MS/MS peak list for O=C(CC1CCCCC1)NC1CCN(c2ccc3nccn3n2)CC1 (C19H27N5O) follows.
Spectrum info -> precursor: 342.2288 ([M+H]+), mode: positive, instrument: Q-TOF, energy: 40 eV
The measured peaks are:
**s (> 30 %)** 120.056 [C6H6N3+], 147.067 [C7H7N4+], 201.114 [C11H13N4+], 218.141 [C11H16N5+], 342.229 [C19H28N5O+]
**m (5–30 %)** 82.065 [C5H8N+], 97.101 [C7H13+], 173.083 [C9H9N4+]
**w (≤ 5 %)** 107.061 [C6H7N2+], 135.067 [C6H7N4+]
Collision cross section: 194.6
